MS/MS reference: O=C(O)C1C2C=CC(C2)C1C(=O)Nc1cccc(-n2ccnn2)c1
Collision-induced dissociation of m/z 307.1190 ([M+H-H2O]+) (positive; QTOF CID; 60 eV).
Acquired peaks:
Tall (30-100%): m/z 116.050 [C8H6N+] / 89.039 [C7H5+] / 144.045 [C9H6NO+]
Medium (5-30%): m/z 103.041 [C7H5N+] / 241.073 [C12H9N4O2+] / 187.062 [C9H7N4O+] / 129.057 / 172.040 [C10H6NO2+] / 90.034 [C6H4N+] / 130.065 / 104.049 [C7H6N+] / 131.061 / 119.037 / 128.049 / 118.029 [C7H4NO+] / 132.044 [C8H6NO+] / 173.048 / 93.034 [C6H5O+]
